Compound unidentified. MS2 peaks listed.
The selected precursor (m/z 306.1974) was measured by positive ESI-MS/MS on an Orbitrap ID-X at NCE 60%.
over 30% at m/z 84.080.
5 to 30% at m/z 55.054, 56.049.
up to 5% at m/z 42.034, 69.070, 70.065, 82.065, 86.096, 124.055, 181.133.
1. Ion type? [M+H]+
2. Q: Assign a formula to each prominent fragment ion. 84.080 C5H10N+, 70.065 C4H8N+, 56.049 C3H6N+, 55.054 C4H7+, 42.034 C2H4N+
3. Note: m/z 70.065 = C4H8N+
4. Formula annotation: C17H24FN3O
5. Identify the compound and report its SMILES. Cc1c(F)cccc1NC(=O)N1CCC(CN2CCCC2)C1
